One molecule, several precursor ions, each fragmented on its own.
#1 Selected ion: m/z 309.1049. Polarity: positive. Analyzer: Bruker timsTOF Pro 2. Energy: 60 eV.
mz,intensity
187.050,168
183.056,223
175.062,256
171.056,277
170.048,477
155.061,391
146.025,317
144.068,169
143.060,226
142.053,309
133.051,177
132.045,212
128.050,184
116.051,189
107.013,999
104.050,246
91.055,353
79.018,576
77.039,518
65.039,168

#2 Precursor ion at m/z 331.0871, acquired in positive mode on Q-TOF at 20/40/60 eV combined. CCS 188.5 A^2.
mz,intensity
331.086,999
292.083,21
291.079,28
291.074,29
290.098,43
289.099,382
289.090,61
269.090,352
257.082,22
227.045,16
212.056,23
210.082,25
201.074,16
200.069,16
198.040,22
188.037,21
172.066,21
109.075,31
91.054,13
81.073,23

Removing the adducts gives 308.0976 from 309.1049 as [M+H]+; 308.0979 from 331.0871 as [M+Na]+.
Give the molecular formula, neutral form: C15H14F2N2O3. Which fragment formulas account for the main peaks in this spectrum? from the [M+Na]+ precursor, 289.099 C15H14FN2O3+; 269.090 C13H14N2NaO3+. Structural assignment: O=c1ccc(-c2ccc3c(c2)OCCCO3)nn1CC(F)F.
